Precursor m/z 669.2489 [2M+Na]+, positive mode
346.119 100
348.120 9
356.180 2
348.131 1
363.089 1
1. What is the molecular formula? C15H21N3O3S
2. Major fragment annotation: 346.119 C15H21N3NaO3S+
3. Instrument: Bruker timsTOF Pro 2
4. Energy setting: 20 eV
5. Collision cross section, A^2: 252.3
